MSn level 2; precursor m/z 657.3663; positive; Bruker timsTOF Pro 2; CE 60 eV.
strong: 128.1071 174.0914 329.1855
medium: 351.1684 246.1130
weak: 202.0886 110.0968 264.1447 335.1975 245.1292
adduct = [2M+H]+
formula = C19H24N2O3
precursor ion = C38H49N4O6+
fragments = 329.1855 C19H25N2O3+, 246.1130 C14H16NO3+, 174.0914 C11H12NO+, 128.1071 C7H14NO+
rdbe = 9
smiles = N1(C(=O)Cc2ccc(N3CCCC3=O)cc2)CCOC2CCCC21
